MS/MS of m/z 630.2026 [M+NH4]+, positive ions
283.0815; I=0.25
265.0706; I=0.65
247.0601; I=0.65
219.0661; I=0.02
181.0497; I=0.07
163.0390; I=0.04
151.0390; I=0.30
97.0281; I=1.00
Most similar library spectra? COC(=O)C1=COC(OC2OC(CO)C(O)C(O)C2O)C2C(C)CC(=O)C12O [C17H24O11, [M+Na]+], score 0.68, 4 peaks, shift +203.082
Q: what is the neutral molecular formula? C27H32O16
Key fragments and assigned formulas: 283.0815 C13H15O7+, 265.0706 C13H13O6+, 247.0601 C13H11O5+, 151.0390 C8H7O3+, 97.0281 C5H5O2+
Going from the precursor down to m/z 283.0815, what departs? C14H21NO9
Class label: Hydrolyzable tannins
Inferred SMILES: COc1cc(C(=O)OCC2(O)COC(OC3C(Oc4ccc(C(=O)O)cc4OC)OC(CO)C(O)C3O)C2O)ccc1O
Which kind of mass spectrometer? Orbitrap ID-X
Collision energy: NCE 15/20/60 merged
